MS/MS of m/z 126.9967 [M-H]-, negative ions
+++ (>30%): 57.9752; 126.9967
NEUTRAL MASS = 128.0044
CANDIDATE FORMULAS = C3H6ClFO2 (-0.5 ppm), C2H6FO3P (+0.9 ppm), C4H4N2OS (-3.6 ppm)
FORMULA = C4H4N2OS
GROUPS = thiol; pyrimidine
SMILES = O=c1ccnc(S)[nH]1
NAME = 2-thiouracil
INSTRUMENT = Orbitrap ID-X
COLLISION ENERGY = 20% (normalized)
